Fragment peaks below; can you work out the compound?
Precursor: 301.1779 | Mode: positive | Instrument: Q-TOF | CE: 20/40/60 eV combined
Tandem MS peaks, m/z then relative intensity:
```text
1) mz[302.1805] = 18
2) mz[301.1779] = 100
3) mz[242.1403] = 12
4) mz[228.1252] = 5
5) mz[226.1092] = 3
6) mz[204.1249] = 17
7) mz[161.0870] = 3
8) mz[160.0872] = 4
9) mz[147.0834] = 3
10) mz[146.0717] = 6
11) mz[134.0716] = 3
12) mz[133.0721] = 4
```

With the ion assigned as [M+H]+, the free molecule has mass 301.1779 - 1.0073 = 300.1706.
Mass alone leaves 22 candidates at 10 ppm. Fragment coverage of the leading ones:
C15H20N6O +2.5 ppm, 64%
C13H25N4O2P -3.0 ppm, 57%
C14H25ClN4O -3.5 ppm, 47%
C14H24N2O5 +7.0 ppm, 51%
Fragment-based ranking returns C15H20N6O; error = +2.5 ppm, RDBE = 9.
Fragment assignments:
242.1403 C13H16N5+, loss of C2H5NO
228.1252 C12H14N5+, loss of C3H7NO
226.1092 C12H12N5+, loss of C3H9NO
204.1249 C10H14N5+, loss of C5H7NO
160.0872 C9H10N3+, loss of C6H11N3O
146.0717 C8H8N3+, loss of C7H13N3O
134.0716 C7H8N3+, loss of C8H13N3O
Q: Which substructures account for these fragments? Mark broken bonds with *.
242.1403 *CCC(C*)Nc1ccc(-n2nc(C)cc2C)nn1
204.1249 *C(*)Nc1ccc(-n2nc(C)cc2C)nn1
Assigned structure Cc1cc(C)n(-c2ccc(NC3CCC(=O)N(C)C3)nn2)n1; molecular formula C15H20N6O.
